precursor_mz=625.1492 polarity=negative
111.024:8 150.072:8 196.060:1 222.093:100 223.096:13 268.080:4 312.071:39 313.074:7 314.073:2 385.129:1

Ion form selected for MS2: [2M-H]-
Proposed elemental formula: C14H16FNO4S
Groups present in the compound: carboxylic acid, amide, thioether, benzene ring, aryl fluoride
Report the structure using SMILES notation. CC(Oc1cccc(F)c1)C(=O)NC1(C(=O)O)CCSC1
Instrument: Bruker timsTOF Pro 2
Collision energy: 40 eV
CCS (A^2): 249.5
